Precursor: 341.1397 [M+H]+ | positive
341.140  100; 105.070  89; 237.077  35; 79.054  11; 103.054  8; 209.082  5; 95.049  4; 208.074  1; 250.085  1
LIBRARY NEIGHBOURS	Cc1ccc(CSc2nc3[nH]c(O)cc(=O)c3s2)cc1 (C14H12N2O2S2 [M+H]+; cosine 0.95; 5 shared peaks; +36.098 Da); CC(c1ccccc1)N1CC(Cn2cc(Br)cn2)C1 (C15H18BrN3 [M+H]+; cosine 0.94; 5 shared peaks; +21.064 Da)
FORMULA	C21H16N4O
FRAGMENTS	237.077 C13H9N4O+; 209.082 C12H9N4+; 105.070 C8H9+; 103.054 C8H7+; 79.054 C6H7+
SMILES	c1ccc(CCn2c(-c3ccco3)nc3nc4ccccc4nc32)cc1
INSTRUMENT	Orbitrap ID-X
COLLISION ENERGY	NCE 20/45/60 merged
